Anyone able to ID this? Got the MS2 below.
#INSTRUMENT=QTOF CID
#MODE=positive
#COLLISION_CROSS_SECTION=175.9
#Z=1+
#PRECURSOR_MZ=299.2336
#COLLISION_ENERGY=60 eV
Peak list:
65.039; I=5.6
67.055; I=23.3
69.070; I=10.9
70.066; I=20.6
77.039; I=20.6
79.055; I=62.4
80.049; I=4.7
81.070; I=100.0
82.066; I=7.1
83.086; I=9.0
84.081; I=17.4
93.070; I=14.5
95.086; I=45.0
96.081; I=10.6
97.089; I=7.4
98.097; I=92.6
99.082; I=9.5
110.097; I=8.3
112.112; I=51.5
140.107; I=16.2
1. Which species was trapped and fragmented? [M+H]+
2. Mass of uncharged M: 298.2256
3. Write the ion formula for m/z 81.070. C6H9+
4. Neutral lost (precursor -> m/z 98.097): C10H19NO3
5. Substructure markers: 84.081 = tetrahydropyridinium (piperidine type)
6. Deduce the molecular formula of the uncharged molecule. C16H30N2O3
7. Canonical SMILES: C1CCC(COC(C)C(=O)NCC2NCCCC2C)OC1
